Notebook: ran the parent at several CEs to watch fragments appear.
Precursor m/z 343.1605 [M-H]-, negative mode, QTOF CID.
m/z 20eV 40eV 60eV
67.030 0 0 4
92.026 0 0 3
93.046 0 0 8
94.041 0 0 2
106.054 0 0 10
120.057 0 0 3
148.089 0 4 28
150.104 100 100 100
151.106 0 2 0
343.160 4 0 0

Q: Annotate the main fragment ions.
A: 150.104 C8H12N3-; 148.089 C8H10N3-
Q: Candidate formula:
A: C18H24N4OS
Q: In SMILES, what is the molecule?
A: CSc1ccc(C(C)NC(=O)N2CCCCC2c2ncc[nH]2)cc1
